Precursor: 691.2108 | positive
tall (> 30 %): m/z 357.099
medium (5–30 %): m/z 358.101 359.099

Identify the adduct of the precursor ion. [2M+Na]+. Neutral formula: C15H18N4O3S. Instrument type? Bruker timsTOF Pro 2. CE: 40 eV. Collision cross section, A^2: 238.4.
